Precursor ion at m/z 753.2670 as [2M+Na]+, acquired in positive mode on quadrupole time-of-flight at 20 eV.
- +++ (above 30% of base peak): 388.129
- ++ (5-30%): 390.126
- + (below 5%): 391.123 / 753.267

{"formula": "C19H24ClNO4"}
